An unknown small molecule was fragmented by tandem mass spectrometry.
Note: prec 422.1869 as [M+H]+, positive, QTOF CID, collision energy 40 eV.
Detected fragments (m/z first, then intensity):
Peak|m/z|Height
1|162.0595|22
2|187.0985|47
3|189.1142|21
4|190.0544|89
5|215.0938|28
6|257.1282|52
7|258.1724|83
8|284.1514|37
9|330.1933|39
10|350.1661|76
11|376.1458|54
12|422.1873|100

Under [M+H]+, neutral M equals 422.1869 - 1.0073 = 421.1796 Da.
135 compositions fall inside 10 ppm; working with C19H27N5O4S (+3.0 ppm; RDBE 9).
Observed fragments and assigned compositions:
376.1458 C17H22N5O3S+, loss of ethanol (C2H6O)
350.1661 C16H24N5O2S+, loss of C3H4O2
330.1933 C17H24N5O2+, loss of C2H4O2S
258.1724 C14H20N5+, loss of C5H8O4S
187.0985 C10H11N4+, loss of C9H17NO4S
Fragment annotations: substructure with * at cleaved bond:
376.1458 *C(=O)c1cnc2c(c(C)nn2C)c1N1CCN(C2CCS(=O)(=O)C2)CC1
350.1661 *c1cnc2c(c(C)nn2C)c1N1CCN(C2CCS(=O)(=O)C2)CC1
So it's S1(=O)(=O)CCC(N2CCN(c3c(C(=O)OCC)cnc4c3c(C)nn4C)CC2)C1, which fits C19H27N5O4S.
